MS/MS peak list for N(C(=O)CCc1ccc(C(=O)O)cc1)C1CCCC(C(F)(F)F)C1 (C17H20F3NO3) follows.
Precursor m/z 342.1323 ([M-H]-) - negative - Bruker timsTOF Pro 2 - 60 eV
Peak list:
strong (>30%): 148.0765 [C9H10NO-] 131.0616 131.0526 130.0654 [C9H8N-] 106.0678 76.0329
medium (5-30%): 103.0554 [C8H7-] 77.0407
CCS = 182.0
